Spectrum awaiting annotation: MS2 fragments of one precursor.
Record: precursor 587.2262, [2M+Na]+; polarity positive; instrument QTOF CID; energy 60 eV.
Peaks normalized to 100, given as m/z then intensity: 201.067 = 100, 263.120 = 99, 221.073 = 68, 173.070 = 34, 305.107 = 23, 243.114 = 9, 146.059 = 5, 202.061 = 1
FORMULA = C14H16F2N2O2
SMILES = C(C(F)F)N(C(=O)c1cccc2oc(C)nc12)C(C)C
